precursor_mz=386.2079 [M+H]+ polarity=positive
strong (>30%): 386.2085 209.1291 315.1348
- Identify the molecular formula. C21H27N3O4
- Main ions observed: 315.1348 C17H19N2O4+, 209.1291 C11H17N2O2+
- Which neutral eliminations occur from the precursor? C4H9N (pyrrolidine) to 315.1348
- Structure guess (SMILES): C(=O)(C1CCCN(C(=O)N2CCCC2)C1)N1CCc2c(cccc2C(=O)O)C1
- Instrument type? Bruker timsTOF Pro 2
- Collision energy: 20 eV
- CCS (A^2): 196.8
